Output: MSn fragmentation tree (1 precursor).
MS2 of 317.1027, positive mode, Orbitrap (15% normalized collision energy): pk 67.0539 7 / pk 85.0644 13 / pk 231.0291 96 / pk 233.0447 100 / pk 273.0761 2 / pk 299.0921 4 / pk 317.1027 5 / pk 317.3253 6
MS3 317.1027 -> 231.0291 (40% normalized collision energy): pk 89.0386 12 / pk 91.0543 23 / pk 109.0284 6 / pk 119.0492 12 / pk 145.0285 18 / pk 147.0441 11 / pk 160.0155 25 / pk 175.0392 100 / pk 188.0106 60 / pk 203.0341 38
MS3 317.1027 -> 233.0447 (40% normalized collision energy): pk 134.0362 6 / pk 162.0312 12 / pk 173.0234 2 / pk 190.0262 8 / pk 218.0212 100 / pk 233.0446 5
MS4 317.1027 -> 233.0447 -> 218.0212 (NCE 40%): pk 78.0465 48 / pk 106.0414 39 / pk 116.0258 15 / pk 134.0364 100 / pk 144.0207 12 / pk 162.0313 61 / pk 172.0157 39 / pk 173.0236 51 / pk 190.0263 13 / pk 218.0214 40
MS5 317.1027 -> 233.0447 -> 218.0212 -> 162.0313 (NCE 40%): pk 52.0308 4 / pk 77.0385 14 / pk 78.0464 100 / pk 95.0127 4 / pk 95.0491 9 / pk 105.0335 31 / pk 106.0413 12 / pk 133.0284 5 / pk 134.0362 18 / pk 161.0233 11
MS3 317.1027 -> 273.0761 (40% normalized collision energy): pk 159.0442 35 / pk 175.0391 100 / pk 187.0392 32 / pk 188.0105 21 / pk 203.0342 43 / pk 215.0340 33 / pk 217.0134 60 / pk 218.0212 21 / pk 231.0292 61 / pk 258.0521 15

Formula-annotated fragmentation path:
C17H17O6+ -(C5H10O)-> C12H7O5+
C17H17O6+ -(C5H8O)-> C12H9O5+ -(CH3)-> C11H6O5+ -(C2O2)-> C9H6O3+
C17H17O6+ -(C2H4O)-> C15H13O5+
ADDUCT: [M+H]+
FORMULA: C17H16O6
CLASS: Coumarins and derivatives / Furanocoumarins
SMILES: COc1c2ccoc2c(OCC2OC2(C)C)c2oc(=O)ccc12
NAME: Byakangelicol
MAIN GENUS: Angelica
